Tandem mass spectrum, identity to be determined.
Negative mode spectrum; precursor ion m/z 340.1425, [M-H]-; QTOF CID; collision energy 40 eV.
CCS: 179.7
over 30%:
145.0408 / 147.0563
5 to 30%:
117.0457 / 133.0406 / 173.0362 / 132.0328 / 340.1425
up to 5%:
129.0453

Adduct [M-H]- -> M = 340.1425 + 1.0073 = 341.1498 Da
Against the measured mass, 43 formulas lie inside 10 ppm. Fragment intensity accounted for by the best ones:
C14H20FN5O4 -0.5 ppm, 100%
C15H24N3O4P -2.0 ppm, 100%
C17H19N5O3 +2.9 ppm, 100%
C12H20ClN9O +5.4 ppm, 100%
Fragment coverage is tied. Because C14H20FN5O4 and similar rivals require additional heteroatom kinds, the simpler C17H19N5O3 is chosen (+2.9 ppm; RDBE 11).
Product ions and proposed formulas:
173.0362 C9H5N2O2-, loss of C8H13N3O
147.0563 C8H7N2O-, loss of C9H11N3O2
145.0408 C8H5N2O-, loss of C9H13N3O2
133.0406 C7H5N2O-, loss of C10H13N3O2
117.0457 C7H5N2-, loss of C10H13N3O3
Here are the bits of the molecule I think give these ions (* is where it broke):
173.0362 *C(=O)Cn1c(=O)[nH]c2ccccc21
147.0563 *Cn1c(=O)[nH]c2ccccc21
145.0408 *Cn1c(=O)[nH]c2ccccc21
133.0406 *n1c(=O)[nH]c2ccccc21
Best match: Cn1nccc1C1OCCC1NC(=O)Cn1c(=O)[nH]c2ccccc21 [C17H19N5O3]
